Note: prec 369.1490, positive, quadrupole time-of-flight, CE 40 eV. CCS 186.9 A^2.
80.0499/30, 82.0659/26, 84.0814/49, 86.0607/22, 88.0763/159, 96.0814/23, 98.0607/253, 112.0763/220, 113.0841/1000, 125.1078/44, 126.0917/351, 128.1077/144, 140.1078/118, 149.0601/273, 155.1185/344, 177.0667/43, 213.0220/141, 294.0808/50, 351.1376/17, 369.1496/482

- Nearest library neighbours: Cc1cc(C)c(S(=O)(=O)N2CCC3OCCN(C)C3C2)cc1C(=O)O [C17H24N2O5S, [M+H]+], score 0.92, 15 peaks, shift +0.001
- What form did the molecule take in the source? [M+H]+
- Formula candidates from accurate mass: C17H24N2O5S (+3.1 ppm), C9H20F4N6O5 (-3.8 ppm), C10H24F3N4O5P (-5.2 ppm), C14H22F2N2O7 (+6.0 ppm); 95 CHNOPSFCl formulas within 10 ppm
- Neutral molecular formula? C17H24N2O5S
- The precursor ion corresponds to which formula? C17H25N2O5S+
- Do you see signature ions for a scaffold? 84.0814 = tetrahydropyridinium (piperidine type)
- Connectivity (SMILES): Cc1cc(S(=O)(=O)N2CCC3OCCN(C)C3C2)cc(C(=O)O)c1C
